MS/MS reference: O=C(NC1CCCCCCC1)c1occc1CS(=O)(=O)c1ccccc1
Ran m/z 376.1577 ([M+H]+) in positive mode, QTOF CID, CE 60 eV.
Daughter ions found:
69.0342 70 C4H5O+
81.0342 97 C5H5O+
96.0454 258 C5H6NO+
97.0114 199 C5H5S+
124.0404 999 C6H6NO2+
125.0065 406 C6H5OS+
129.0707 131
157.0655 115
